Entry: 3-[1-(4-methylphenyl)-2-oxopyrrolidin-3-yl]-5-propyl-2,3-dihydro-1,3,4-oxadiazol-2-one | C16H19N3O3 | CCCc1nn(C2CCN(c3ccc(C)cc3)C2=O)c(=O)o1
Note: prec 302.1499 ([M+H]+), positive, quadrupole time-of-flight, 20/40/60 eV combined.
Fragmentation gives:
302.150; 36 [C16H20N3O3+] | 258.161; 8 [C15H20N3O+] | 190.111; 27 | 189.103; 11 | 162.116; 12 | 120.082; 100 [C8H10N+] | 118.066; 6 [C8H8N+] | 91.055; 27 [C7H7+]
Collision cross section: 172.8
